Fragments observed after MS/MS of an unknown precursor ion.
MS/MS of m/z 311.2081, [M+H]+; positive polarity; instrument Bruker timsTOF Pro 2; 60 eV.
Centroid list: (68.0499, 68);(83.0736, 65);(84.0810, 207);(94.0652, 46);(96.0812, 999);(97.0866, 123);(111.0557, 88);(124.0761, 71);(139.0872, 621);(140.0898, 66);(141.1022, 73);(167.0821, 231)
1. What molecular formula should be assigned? C15H26N4O3
2. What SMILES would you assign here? CCNC(=O)NC(=O)CN1CCCCC1C(=O)N1CCCC1
